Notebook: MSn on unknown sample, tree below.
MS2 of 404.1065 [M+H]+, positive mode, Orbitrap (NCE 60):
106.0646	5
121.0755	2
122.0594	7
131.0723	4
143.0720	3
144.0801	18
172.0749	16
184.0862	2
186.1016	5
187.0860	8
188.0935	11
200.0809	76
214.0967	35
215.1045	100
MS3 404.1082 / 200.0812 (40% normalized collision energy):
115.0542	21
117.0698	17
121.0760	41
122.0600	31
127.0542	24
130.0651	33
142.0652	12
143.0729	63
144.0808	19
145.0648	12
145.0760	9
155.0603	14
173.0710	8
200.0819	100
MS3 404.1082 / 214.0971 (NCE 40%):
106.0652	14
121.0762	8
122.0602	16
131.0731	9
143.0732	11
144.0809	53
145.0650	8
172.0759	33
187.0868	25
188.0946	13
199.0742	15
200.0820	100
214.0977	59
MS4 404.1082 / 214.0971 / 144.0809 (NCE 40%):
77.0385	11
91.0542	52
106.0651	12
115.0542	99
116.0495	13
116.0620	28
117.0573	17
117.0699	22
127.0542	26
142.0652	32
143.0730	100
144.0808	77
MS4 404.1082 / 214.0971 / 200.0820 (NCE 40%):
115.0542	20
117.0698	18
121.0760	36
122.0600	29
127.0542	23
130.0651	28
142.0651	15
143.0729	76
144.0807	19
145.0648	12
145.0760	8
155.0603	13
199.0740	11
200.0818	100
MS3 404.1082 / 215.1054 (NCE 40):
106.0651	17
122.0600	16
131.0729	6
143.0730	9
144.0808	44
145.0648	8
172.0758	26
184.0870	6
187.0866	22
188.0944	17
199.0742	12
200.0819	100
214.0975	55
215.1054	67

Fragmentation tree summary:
C19H19FN3O4S+, minus C8H9FO3S gives C11H10N3O+
C19H19FN3O4S+, minus C7H7FO3S gives C12H12N3O+, minus CH2 gives C11H10N3O+
1. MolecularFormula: C19H18FN3O4S
2. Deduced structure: COc1ccc(-c2ccc(C)c(NS(=O)(=O)c3ccc(OC)c(F)c3)c2)nn1
